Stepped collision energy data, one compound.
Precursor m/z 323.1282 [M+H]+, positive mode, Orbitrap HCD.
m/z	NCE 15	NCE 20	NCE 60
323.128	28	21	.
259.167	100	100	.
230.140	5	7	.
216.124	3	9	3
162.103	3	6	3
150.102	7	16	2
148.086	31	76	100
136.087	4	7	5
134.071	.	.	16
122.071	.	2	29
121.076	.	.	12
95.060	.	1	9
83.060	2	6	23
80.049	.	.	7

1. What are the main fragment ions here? 150.102 C8H12N3+; 148.086 C8H10N3+; 134.071 C7H8N3+; 122.071 C6H8N3+; 121.076 C7H9N2+; 83.060 C4H7N2+
2. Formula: C13H18N6O2S
3. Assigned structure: Cc1ccc(N2CC(N(C)S(=O)(=O)c3nccn3C)C2)nn1
